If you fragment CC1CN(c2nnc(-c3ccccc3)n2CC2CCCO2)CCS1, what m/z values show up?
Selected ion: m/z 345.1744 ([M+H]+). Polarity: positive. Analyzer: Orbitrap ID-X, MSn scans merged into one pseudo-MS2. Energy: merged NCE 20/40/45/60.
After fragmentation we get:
m/z | 104.0494 | 144.0556 | 160.0743 | 173.0822 | 201.1134 | 219.0700 | 261.1168 | 345.1745
abundance | 15 | 24 | 19 | 100 | 49 | 41 | 28 | 21
ion | - | C8H6N3+ | C8H8N4+ | C9H9N4+ | C11H13N4+ | C10H11N4S+ | C13H17N4S+ | C18H25N4OS+
